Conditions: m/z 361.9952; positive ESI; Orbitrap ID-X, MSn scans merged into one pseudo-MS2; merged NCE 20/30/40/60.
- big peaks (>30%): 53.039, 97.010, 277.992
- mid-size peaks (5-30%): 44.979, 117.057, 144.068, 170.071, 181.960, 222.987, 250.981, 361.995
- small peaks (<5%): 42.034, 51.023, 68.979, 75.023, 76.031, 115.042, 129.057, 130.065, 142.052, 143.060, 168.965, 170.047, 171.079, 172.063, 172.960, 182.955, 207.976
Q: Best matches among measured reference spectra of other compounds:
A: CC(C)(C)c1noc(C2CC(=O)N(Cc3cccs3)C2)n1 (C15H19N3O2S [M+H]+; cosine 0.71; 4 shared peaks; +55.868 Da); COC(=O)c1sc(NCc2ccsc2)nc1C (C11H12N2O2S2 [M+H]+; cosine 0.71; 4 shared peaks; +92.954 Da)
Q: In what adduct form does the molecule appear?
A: [M+H]+
Q: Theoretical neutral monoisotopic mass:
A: 360.9884
Q: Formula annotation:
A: C15H12BrN3OS
Q: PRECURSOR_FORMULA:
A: C15H13BrN3OS+
Q: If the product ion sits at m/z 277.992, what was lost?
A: C4H4S
Q: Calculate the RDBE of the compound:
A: 11
Q: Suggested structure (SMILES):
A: O=c1c(NCc2cccs2)nccn1-c1ccc(Br)cc1
